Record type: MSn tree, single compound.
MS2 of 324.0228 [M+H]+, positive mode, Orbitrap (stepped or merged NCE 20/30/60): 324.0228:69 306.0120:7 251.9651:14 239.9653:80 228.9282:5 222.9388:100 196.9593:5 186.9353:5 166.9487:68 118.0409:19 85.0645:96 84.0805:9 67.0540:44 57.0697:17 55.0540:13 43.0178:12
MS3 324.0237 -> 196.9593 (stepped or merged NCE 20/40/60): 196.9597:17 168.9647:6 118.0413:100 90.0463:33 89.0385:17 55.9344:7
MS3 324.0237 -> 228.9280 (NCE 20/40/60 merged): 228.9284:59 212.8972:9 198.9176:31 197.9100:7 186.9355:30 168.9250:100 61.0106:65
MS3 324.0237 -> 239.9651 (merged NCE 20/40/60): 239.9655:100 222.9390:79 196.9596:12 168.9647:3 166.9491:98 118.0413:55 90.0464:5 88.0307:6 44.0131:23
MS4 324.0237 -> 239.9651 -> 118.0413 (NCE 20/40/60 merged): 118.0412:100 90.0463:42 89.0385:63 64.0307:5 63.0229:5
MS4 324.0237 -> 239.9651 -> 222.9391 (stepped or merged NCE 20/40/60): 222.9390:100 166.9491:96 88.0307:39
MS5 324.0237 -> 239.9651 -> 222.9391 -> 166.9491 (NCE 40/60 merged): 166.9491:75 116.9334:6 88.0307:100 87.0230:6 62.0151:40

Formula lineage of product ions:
C14H15BrNO3+ -(C6H9NO2)-> C8H6BrO+
C14H15BrNO3+ -(C5H8O)-> C9H7BrNO2+ -(CHBrNO)-> C8H6O+
C14H15BrNO3+ -(C5H8O)-> C9H7BrNO2+ -(H3N)-> C9H4BrO2+ -(C2O2)-> C7H4Br+
{"formula": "C14H14BrNO3", "smiles": "O=C(NCC1CCCO1)c1cc2cc(Br)ccc2o1"}
